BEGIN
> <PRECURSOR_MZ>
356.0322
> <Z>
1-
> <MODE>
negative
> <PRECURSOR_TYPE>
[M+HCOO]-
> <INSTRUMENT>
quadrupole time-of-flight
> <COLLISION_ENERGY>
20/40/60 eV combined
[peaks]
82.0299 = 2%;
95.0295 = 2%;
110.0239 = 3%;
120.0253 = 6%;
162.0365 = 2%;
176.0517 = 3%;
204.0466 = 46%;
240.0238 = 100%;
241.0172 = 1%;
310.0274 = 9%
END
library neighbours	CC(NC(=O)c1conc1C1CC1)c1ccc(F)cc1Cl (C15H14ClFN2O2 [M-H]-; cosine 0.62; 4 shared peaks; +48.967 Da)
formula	C12H10ClF4NO2
fragments	310.0274 C12H9ClF4NO2-; 240.0238 C11H8ClFNO2-; 204.0466 C11H7FNO2-; 120.0253 C7H3FN-
smiles	C(F)(F)(F)C1(O)CCN(C(=O)c2ccc(F)cc2Cl)C1
name	1-(2-chloro-4-fluorobenzoyl)-3-(trifluoromethyl)pyrrolidin-3-ol
